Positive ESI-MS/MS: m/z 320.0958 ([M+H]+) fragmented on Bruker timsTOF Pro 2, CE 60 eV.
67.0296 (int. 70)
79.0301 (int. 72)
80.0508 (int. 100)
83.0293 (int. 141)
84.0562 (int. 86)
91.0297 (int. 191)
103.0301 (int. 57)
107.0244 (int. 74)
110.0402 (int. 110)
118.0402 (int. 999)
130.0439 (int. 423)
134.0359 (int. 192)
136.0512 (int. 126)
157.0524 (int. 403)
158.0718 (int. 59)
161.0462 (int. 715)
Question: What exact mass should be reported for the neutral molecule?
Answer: 319.0881
Question: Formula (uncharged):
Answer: C14H11F2N5O2
Question: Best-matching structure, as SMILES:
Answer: O=C(Nc1ccn2nccc2n1)c1oc(C2CC2)nc1C(F)F
